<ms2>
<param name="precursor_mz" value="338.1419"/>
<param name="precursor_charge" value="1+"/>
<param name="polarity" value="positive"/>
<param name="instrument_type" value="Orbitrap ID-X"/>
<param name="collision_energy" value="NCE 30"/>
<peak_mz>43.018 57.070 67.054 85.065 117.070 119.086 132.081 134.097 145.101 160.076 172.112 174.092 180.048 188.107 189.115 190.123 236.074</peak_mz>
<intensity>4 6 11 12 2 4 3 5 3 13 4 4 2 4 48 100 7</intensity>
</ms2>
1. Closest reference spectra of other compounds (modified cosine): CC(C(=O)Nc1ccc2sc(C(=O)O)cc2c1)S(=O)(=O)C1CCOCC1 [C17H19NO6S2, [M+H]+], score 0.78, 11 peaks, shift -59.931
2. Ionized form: [M+H]+
3. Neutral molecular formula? C17H23NO4S
4. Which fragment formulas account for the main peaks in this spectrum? 236.074 C12H14NO2S+, 190.123 C12H16NO+, 189.115 C12H15NO+, 160.076 C10H10NO+, 134.097 C9H12N+, 85.065 C5H9O+, 67.054 C5H7+, 57.070 C4H9+
5. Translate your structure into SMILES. CC(C(=O)N1CCc2ccccc2C1)S(=O)(=O)C1CCOCC1
